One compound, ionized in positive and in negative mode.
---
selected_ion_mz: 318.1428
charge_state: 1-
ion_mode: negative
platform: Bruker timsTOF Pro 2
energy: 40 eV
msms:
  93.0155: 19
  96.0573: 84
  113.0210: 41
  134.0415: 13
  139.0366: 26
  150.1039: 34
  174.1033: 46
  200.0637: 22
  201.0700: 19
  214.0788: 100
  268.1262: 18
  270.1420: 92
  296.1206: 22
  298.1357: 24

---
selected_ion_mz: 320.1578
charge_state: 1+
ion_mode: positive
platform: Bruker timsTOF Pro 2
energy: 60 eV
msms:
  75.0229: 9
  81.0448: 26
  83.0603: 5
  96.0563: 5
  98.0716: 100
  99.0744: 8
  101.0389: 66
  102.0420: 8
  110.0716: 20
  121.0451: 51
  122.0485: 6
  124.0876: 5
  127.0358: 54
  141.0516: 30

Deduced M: 319.1501 from 318.1428 as [M-H]-; 319.1505 from 320.1578 as [M+H]+.
1. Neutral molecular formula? C17H19F2N3O
2. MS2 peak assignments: from the [M+H]+ precursor, 141.0516 C8H7F2+; 127.0358 C7H5F2+; 121.0451 C8H6F+; 101.0389 C8H5+; 98.0716 C4H8N3+
3. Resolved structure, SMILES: Cc1cnn(CC2CC2)c1NC(=O)CCc1cc(F)ccc1F
4. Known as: N-[1-(cyclopropylmethyl)-4-methyl-1H-pyrazol-5-yl]-3-(2,5-difluorophenyl)propanamide
